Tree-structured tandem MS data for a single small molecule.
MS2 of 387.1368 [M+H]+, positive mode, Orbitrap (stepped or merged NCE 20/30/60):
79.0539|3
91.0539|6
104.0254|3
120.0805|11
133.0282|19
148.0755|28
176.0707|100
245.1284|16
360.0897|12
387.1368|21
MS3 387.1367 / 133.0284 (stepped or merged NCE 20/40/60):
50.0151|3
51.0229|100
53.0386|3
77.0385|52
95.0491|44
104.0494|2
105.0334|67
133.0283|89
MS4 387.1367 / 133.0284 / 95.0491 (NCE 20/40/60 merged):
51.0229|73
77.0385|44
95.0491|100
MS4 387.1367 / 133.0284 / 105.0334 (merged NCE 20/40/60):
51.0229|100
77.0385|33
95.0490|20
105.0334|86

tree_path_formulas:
C20H23N2O4S+, minus C12H18N2O2S gives C8H5O2+, minus CO gives C7H5O+
Based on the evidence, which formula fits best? C20H22N2O4S
Resolved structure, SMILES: CN(C)C(=O)c1cccc(C(=O)NC2CC(S(=O)(=O)c3ccccc3)C2)c1
Q: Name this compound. N1,N1-dimethyl-N3-[(1r,3r)-3-(benzenesulfonyl)cyclobutyl]benzene-1,3-dicarboxamide
